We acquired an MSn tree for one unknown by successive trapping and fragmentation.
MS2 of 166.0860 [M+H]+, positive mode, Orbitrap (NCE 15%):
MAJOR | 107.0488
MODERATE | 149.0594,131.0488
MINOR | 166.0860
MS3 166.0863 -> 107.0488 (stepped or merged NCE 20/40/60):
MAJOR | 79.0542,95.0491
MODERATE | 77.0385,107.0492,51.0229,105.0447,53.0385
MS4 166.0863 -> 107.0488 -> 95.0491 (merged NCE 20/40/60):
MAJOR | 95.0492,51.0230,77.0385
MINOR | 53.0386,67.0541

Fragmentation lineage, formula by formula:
C9H12NO2+ -(C2H5NO)-> C7H7O+ -(C)-> C6H7O+
Formula: C9H11NO2
Smiles: NC(CC(=O)O)c1ccccc1
